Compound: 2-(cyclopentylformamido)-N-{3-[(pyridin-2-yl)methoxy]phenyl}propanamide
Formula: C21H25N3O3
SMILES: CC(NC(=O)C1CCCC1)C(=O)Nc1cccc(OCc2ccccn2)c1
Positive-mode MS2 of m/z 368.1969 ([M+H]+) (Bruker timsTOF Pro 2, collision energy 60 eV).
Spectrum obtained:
```
[201.103,13]
[184.076,3]
[183.093,4]
[156.082,6]
[122.060,3]
[109.053,29]
[97.065,7]
[93.058,100]
[92.050,46]
[80.050,4]
[69.070,42]
[65.038,4]
```
